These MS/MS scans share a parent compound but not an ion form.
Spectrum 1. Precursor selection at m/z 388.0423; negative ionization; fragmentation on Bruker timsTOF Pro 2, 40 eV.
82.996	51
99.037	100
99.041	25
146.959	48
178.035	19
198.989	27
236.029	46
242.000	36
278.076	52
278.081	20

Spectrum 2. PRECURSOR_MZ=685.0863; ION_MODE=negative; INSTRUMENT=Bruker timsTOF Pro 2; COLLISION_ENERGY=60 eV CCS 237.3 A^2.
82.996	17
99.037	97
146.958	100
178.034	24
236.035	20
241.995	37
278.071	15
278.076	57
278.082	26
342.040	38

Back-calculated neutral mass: 343.0441 from 388.0423 as [M+HCOO]-, 343.0468 from 685.0863 as [2M-H]-.
1. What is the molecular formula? C13H14FN3O3S2
2. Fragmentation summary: from the [M+HCOO]- precursor, 278.076 C13H13FN3OS-; 198.989 C8H7O2S2-; 99.037 C4H4FN2-; 82.996 C4H3S-
3. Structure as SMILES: Cc1[nH]nc(C(=O)NC2CC(C)S(=O)(=O)c3sccc32)c1F
